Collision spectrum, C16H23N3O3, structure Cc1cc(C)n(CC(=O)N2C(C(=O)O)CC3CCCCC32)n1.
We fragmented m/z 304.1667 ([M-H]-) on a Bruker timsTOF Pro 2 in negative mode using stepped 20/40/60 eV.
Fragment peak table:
107.061 (3), 135.057 (5), 168.103 (100), 260.176 (9), 304.166 (49)
Collision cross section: 178.2
